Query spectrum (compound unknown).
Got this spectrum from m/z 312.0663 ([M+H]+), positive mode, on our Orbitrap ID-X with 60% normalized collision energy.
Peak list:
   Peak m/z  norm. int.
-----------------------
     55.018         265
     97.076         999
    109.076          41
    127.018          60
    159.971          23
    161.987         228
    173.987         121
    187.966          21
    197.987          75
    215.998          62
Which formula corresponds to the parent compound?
C14H15Cl2N3O
Compound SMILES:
Cc1cc(C)n(CCC(=O)Nc2cc(Cl)cc(Cl)c2)n1
Compound:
N-(3,5-dichlorophenyl)-3-(3,5-dimethyl-1H-pyrazol-1-yl)propanamide
